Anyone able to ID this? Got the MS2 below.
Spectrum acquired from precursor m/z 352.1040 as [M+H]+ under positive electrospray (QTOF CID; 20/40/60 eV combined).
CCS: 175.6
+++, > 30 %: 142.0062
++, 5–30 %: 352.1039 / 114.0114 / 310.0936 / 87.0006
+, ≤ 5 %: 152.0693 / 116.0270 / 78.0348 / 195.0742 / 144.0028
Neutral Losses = C2H2O (ketene) to 310.0936
Formula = C14H17ClF3N3O2
Smiles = CC(=O)N1CC(NC(=O)c2cc(Cl)cn2C)CCC1C(F)(F)F
